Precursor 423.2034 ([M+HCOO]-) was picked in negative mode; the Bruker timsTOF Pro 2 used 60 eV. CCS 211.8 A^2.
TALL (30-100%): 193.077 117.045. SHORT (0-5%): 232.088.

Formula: C22H26N4O2
Fragments: 232.088 C15H10N3-; 193.077 C13H9N2-; 117.045 C7H5N2-
Smiles: CC(c1ccc(-n2cnc3ccccc32)cc1)N(C)C(=O)NC1CCOCC1
